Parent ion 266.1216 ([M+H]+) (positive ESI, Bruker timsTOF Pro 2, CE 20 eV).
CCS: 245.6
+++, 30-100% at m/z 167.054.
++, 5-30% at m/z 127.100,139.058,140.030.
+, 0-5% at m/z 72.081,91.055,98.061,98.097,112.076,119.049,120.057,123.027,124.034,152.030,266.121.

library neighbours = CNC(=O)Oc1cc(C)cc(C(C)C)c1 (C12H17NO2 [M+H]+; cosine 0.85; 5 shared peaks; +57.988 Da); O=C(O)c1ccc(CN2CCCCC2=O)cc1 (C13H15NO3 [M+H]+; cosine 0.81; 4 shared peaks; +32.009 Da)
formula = C14H19NO2S
fragments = 167.054 C9H11OS+, 140.030 C7H8OS+, 139.058 C8H11S+, 127.100 C7H13NO+, 123.027 C7H7S+, 112.076 C6H10NO+, 91.055 C7H7+, 72.081 C4H10N+
smiles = O=C(NC1CC1C)C(C)Oc1ccc(SC)cc1
